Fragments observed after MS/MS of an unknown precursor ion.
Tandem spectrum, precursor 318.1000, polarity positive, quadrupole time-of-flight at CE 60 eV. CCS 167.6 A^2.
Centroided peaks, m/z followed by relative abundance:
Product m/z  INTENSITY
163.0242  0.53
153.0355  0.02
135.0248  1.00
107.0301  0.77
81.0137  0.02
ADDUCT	[M+H]+
FORMULA	C14H12FN5O3
SMILES	O=C(c1ccc(F)c2occc12)N1CCOCC1c1nnn[nH]1
